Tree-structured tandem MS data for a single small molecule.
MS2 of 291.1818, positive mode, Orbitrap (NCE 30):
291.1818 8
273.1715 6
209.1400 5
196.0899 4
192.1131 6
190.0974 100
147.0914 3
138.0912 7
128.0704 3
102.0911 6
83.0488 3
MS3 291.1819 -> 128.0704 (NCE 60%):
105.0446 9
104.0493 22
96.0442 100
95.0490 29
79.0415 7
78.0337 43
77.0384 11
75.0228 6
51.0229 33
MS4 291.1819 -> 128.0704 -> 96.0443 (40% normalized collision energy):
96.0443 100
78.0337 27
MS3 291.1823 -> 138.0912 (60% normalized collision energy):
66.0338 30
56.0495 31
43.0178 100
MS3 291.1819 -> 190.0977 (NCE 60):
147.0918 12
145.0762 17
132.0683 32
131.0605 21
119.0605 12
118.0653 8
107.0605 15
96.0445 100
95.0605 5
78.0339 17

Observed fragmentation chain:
C15H23N4O2+ -(C9H13N3)-> C6H10NO2+ -(CH4O)-> C5H6NO+
C15H23N4O2+ -(C7H11N3O)-> C8H12NO+
C15H23N4O2+ -(C5H11NO)-> C10H12N3O+
1. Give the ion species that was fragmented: [M+H]+
2. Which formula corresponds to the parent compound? C15H22N4O2
3. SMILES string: c1(N2CCC(NC(=O)N3CCC(OC)C3)C2)ccccn1
